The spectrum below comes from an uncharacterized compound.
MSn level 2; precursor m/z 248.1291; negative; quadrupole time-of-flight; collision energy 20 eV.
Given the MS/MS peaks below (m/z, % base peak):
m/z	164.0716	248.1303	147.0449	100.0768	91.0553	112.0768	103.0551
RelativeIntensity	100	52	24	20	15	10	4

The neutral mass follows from [M-H]- as 248.1291 + 1.0073 = 249.1364 Da.
10 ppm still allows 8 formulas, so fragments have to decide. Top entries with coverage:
C14H19NO3 -0.5 ppm, 100%
C9H20ClN5O +3.0 ppm, 89%
C7H19N7OS -3.2 ppm, 98%
C8H20N5O2P +3.7 ppm, 98%
C7H16FN7O2 +5.7 ppm, 100%
Tied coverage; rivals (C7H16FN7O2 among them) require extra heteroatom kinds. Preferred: C14H19NO3, -0.5 ppm, RDBE 6.
The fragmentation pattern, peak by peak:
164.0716 C9H10NO2-, loss of C5H8O
147.0449 C9H7O2-, loss of C5H11NO
112.0768 C6H10NO-, loss of C8H8O2
103.0551 C8H7-, loss of C6H11NO3
100.0768 C5H10NO-, loss of C9H8O2
91.0553 C7H7-, loss of C7H11NO3
Bond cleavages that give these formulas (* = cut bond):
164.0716 *NC(Cc1ccccc1)C(=O)O
147.0449 *C(Cc1ccccc1)C(=O)O
112.0768 *C(*)NC(=O)CCCC
103.0551 *C(*)Cc1ccccc1
Match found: C14H19NO3 / c1cccc(CC(NC(=O)CCCC)C(=O)O)c1
